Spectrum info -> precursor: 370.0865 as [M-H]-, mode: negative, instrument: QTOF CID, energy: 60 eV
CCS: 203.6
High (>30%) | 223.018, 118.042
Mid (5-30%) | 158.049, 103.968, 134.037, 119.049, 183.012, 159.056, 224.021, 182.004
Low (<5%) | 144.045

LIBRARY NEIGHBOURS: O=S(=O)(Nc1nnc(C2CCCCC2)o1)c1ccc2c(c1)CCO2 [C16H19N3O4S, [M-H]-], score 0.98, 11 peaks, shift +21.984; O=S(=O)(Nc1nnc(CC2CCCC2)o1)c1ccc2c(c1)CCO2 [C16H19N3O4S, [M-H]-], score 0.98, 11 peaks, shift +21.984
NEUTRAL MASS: 371.0940
FORMULA: C18H17N3O4S
FRAGMENTS: 223.018 C9H7N2O3S-; 183.012 C8H7O3S-; 159.056 C9H7N2O-
NAME: N-[5-(2,4-dimethylphenyl)-1,3,4-oxadiazol-2-yl]-2,3-dihydro-1-benzofuran-5-sulfonamide
SMILES: Cc1ccc(-c2nnc(NS(=O)(=O)c3ccc4c(c3)CCO4)o2)c(C)c1
